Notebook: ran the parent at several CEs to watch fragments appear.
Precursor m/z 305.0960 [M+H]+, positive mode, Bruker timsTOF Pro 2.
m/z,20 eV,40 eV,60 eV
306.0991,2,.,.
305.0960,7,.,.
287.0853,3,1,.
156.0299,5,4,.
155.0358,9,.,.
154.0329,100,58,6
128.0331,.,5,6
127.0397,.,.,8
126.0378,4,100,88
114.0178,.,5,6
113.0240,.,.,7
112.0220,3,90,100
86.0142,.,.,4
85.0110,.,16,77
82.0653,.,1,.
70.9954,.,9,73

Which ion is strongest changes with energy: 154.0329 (C7H8NOS+) at the low end, 112.0220 (C5H6NS+) at the high end.
{"formula": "C15H16N2O3S", "smiles": "COC(=O)c1ccc(NC(=O)CCc2csc(C)n2)cc1"}
